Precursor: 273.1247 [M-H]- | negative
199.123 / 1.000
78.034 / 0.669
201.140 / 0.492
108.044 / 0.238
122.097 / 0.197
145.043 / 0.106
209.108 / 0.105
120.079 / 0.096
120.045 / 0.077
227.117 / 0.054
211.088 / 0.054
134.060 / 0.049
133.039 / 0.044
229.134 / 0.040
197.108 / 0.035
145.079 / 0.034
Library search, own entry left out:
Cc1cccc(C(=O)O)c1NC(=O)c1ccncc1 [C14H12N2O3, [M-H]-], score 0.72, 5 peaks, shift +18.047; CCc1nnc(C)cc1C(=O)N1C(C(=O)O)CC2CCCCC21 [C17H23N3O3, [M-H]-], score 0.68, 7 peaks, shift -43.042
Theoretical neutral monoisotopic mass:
274.1317
Formulas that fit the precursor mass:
C15H18N2O3 (+0.9 ppm), C13H20F2N2S (+1.6 ppm), C14H23ClO3 (-5.8 ppm), C15H18F4 (-9.1 ppm); 19 CHNOPSFCl formulas within 10 ppm
MolecularFormula:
C15H18N2O3
Proposed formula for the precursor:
C15H17N2O3-
Structure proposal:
O=C(O)C1CC2CCCCC2N1C(=O)c1ccccn1
Library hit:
1-(pyridine-2-carbonyl)-octahydro-1H-indole-2-carboxylic acid
Which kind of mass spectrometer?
Bruker timsTOF Pro 2
Energy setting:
40 eV
CCS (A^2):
176.7
